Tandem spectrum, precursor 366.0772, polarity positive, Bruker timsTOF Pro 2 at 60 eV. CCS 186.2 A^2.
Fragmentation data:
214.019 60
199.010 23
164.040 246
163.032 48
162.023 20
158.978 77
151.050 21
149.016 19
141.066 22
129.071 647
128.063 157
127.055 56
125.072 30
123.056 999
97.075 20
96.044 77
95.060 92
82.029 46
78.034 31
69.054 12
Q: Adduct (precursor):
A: [M+H]+
Q: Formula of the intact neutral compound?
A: C17H17Cl2N3O2
Q: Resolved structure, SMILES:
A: Cc1nc(C(=O)N2CCc3cc(Cl)c(Cl)cc3C2C)c(=O)[nH]c1C
Q: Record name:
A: 3-(6,7-dichloro-1-methyl-1,2,3,4-tetrahydroisoquinoline-2-carbonyl)-5,6-dimethyl-1,2-dihydropyrazin-2-one
